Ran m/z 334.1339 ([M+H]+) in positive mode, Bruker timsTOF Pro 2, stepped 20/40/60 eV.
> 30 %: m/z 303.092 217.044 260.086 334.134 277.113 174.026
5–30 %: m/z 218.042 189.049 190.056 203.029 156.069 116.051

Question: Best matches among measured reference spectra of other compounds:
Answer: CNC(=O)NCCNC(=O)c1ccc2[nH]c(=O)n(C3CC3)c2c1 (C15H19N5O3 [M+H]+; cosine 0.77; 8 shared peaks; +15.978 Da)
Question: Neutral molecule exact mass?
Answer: 333.1259
Question: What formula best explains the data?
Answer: C15H19N5O2S
Question: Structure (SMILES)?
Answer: CNC(=O)NCCNC(=O)c1cccc(-n2ccnc2SC)c1
